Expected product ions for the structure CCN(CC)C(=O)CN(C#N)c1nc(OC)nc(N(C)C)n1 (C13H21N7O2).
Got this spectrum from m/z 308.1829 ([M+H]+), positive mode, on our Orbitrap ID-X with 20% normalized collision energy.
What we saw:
+++ [above 30% of base peak]: 265.177 [C12H21N6O+], 235.094 [C9H11N6O2+]. ++ [5-30%]: 170.104 [C6H12N5O+], 308.183 [C13H22N7O2+], 220.119 [C10H14N5O+], 96.081 [C6H10N+]. + [below 5%]: 169.108, 207.099 [C8H11N6O+].
